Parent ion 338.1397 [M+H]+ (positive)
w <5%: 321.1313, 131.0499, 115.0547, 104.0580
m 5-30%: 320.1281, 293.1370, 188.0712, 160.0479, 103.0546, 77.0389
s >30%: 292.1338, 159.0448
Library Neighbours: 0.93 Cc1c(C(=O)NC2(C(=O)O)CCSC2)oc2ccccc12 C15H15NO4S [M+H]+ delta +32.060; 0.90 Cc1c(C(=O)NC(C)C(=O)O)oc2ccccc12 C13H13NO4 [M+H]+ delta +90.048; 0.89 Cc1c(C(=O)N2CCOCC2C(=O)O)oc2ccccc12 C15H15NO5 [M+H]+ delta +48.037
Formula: C20H19NO4
Smiles: Cc1c(C(=O)NCC(C)(C(=O)O)c2ccccc2)oc2ccccc12
Instrument: Bruker timsTOF Pro 2
Collision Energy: 20/40/60 eV combined
Ccs: 178.4
